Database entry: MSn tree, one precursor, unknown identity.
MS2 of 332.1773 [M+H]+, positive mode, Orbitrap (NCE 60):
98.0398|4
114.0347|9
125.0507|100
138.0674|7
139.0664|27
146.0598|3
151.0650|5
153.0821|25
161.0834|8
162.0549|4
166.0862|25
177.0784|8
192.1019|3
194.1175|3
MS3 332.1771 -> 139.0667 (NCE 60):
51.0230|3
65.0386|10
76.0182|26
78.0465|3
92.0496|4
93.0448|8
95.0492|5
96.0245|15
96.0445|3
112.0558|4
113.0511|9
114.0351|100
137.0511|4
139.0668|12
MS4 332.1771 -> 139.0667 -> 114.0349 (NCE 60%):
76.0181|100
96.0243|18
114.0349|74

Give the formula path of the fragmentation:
C18H23FN3O2+ -(C11H15NO2)-> C7H8FN2+
Which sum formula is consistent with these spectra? C18H22FN3O2. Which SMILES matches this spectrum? COc1cc(OC)cc(N2CCCN(c3cccc(F)n3)CC2)c1.
